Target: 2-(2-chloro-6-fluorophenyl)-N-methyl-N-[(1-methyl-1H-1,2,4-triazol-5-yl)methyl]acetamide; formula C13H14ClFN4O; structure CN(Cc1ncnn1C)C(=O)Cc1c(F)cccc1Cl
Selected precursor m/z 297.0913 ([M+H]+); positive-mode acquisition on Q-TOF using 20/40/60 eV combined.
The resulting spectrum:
[84.056, 100];[107.030, 7];[108.037, 5];[127.098, 78];[143.006, 67];[297.092, 16]
CCS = 162.7
